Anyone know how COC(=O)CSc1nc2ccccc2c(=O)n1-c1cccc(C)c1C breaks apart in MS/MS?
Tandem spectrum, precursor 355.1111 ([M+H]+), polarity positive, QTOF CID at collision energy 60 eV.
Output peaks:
high [above 30% of base peak] | 132.045 / 234.079 / 77.039 / 267.059 / 148.022 / 130.066
mid [5-30%] | 206.084 / 105.034
CCS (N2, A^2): 180.3
